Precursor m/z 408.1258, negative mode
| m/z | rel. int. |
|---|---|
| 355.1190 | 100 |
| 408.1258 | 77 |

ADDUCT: [M+Cl]-
NEUTRAL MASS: 373.1557
FORMULA: C20H24ClN3O2
GROUPS: amide; urea; benzene ring; piperidine; aryl chloride
SMILES: CNC(=O)C1CCCN(C(=O)NC(C)c2ccc(Cl)c3ccccc23)C1
NAME: N1-[1-(4-chloronaphthalen-1-yl)ethyl]-N3-methylpiperidine-1,3-dicarboxamide
INSTRUMENT: Orbitrap ID-X
COLLISION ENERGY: 20% (normalized)
